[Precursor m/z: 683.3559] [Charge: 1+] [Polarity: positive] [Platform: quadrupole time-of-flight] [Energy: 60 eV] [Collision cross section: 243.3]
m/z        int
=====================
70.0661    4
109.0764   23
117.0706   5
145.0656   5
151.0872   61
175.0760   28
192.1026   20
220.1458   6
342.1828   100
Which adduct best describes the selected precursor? [2M+H]+. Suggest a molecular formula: C19H23N3O3. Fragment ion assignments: 342.1828 C19H24N3O3+; 192.1026 C11H14NO2+; 175.0760 C11H11O2+; 151.0872 C8H11N2O+; 109.0764 C6H9N2+. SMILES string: Cc1n[nH]c(C)c1CCC(=O)N1CCCC1c1ccc2c(c1)OCO2.
